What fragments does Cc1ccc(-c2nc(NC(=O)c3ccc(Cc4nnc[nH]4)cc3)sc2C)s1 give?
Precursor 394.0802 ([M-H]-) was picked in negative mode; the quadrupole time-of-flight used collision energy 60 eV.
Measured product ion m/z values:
128.050   4
130.067   4
156.056   5
157.064   3
158.049   100
171.057   49
174.027   4
184.052   8
196.052   27
198.067   21
208.014   7
226.073   58
CCS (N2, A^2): 206.3
